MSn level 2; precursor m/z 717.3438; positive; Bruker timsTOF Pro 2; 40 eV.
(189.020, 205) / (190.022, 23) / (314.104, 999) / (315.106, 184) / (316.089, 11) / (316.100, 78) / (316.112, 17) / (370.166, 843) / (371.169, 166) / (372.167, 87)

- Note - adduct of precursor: [2M+Na]+
- MONOISOTOPIC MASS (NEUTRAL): 347.1766
- Formula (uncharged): C16H29NO5S
- Exercise: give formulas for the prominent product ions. 370.166 C16H29NNaO5S+, 314.104 C12H21NNaO5S+
- Best-matching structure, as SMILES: CC1CCCC(C(=O)OC(C)(C)C)N1C(=O)CS(=O)(=O)C(C)C
- What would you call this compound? rac-tert-butyl (2R,6R)-6-methyl-1-[2-(propane-2-sulfonyl)acetyl]piperidine-2-carboxylate
